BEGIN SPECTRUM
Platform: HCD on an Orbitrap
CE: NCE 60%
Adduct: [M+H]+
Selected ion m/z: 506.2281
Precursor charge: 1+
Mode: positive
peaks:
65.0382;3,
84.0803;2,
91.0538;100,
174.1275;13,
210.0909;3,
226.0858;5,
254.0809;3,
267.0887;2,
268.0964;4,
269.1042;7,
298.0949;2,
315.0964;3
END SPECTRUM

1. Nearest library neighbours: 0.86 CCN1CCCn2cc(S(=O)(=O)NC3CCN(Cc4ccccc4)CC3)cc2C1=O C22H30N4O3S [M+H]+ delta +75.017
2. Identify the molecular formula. C28H31N3O6
3. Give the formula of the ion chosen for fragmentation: C28H32N3O6+
4. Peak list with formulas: 269.1042 C16H15NO3+, 268.0964 C16H14NO3+, 226.0858 C14H12NO2+, 174.1275 C12H16N+, 91.0538 C7H7+
5. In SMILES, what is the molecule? C1(C(=O)OC2CCCN(Cc3ccccc3)C2)=C(C)NC(C)=C(C(=O)OC)C1c1cccc([N+](=O)[O-])c1
6. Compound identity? Benidipine
